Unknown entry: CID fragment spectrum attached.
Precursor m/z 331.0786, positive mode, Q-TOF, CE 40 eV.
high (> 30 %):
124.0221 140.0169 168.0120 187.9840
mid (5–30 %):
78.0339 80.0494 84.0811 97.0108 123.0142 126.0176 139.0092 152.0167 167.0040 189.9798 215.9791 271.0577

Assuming [M+H]+, subtracting the adduct gives 331.0786 - 1.0073 = 330.0713 Da for the neutral.
91 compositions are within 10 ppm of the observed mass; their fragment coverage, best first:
C11H12F2N6O2S +0.8 ppm, 99%
C13H18N2O4S2 +1.6 ppm, 99%
C12H16FN4O2PS -0.7 ppm, 96%
C11H18ClF2N2O3P +0.5 ppm, 82%
Tie-break: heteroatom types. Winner C13H18N2O4S2 (+1.6 ppm, RDBE 6); runner-up C11H12F2N6O2S needs more element kinds.
Product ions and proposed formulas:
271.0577 C11H15N2O2S2+, loss of C2H4O2
215.9791 C7H6NO3S2+, loss of C6H13NO
187.9840 C6H6NO2S2+, loss of C7H13NO2
168.0120 C7H6NO2S+, loss of C6H13NO2S
140.0169 C6H6NOS+, loss of C7H13NO3S
139.0092 C6H5NOS+, loss of C7H14NO3S
124.0221 C6H6NS+, loss of C7H13NO4S
84.0811 C5H10N+, loss of C8H9NO4S2; tetrahydropyridinium (piperidine type)
78.0339 C5H4N+, loss of C8H15NO4S2
Match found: C13H18N2O4S2 / COC(=O)CSc1ccc(S(=O)(=O)N2CCCCC2)cn1
Other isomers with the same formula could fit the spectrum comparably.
